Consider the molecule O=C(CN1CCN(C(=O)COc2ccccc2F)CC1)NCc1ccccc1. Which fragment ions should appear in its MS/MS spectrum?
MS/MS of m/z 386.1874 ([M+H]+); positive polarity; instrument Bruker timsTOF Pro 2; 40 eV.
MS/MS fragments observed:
High, over 30%: 251.1198 [C13H16FN2O2+]
Mid, 5 to 30%: 91.0550 / 97.0768 [C5H9N2+] / 99.0925 [C5H11N2+] / 112.1000 [C6H12N2+] / 125.0406 [C7H6FO+] / 140.0951 [C7H12N2O+] / 196.0777 [C10H11FNO2+] / 222.0932 [C12H13FNO2+]
Low, up to 5%: 84.0691 [C4H8N2+] / 85.0528 [C4H7NO+] / 98.0844 [C5H10N2+] / 111.0927 [C6H11N2+] / 125.0717 / 176.0714
CCS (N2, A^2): 200.4
